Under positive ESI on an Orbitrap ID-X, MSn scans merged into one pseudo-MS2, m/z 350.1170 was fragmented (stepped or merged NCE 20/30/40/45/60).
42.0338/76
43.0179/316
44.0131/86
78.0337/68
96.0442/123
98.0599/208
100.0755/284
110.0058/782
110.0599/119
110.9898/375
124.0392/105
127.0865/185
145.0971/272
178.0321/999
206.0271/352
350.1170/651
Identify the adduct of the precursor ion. [M+H]+
What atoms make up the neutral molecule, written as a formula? C16H19N3O4S
Equivalents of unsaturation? 9
Annotated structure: Cc1oc(-c2cccs2)nc1CC(=O)N1CCC(O)(C(N)=O)CC1
